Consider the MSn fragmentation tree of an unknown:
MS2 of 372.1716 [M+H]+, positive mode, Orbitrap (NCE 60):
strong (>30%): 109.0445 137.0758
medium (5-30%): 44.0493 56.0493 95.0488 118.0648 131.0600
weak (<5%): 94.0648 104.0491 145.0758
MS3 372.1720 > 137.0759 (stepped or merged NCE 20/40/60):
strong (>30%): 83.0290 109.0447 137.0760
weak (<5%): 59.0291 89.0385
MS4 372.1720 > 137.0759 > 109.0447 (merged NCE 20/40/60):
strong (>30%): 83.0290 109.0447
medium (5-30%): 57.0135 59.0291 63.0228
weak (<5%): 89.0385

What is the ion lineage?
C20H23FN3O3+ -(C11H13N3O3)-> C9H10F+ -(C2H4)-> C7H6F+
What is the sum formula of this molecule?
C20H22FN3O3
Which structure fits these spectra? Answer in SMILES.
CC(C)(NCC(O)Cn1c(-c2ccccc2)noc1=O)c1cccc(F)c1
